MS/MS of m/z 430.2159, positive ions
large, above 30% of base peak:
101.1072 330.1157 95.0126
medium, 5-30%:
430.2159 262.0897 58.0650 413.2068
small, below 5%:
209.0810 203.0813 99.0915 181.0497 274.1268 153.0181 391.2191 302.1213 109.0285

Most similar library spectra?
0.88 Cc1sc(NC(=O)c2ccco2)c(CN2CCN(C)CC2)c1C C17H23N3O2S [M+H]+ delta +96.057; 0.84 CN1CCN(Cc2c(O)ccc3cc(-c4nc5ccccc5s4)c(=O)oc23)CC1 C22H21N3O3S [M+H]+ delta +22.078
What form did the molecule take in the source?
[M+H]+
What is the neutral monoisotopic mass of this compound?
429.2086
Elemental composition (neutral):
C23H31N3O3S
Annotate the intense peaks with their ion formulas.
330.1157 C18H20NO3S+; 101.1072 C5H13N2+; 95.0126 C5H3O2+
Groups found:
amide, tertiary amine, piperazine, furan, thiophene
Report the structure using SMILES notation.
CN1CCN(C(=O)c2c(NC(=O)c3ccco3)sc3c2CCC(C(C)(C)C)C3)CC1
Instrument:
Orbitrap ID-X
Energy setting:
stepped or merged NCE 20/30/60
